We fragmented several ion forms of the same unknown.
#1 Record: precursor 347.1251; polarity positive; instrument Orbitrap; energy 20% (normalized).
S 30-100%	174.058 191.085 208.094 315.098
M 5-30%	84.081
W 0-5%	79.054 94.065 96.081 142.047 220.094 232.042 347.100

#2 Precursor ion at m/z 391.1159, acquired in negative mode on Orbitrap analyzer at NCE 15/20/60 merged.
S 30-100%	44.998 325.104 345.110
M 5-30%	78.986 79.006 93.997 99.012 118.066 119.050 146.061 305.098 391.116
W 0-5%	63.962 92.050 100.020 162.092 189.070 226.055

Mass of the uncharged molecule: 346.1178 from 347.1251 as [M+H]+; 346.1177 from 391.1159 as [M+HCOO]-.
Formula: C12H21F3N2O4S
Fragments: from the [M+H]+ precursor, 315.098 C11H18F3N2O3S+; 208.094 C9H13F3NO+; 191.085 C7H15N2O2S+; 174.058 C7H12NO2S+; 84.081 C5H10N+
Smiles: C1CC(CNC(=O)CCC(F)(F)F)(OC)CCN1S(C)(=O)=O
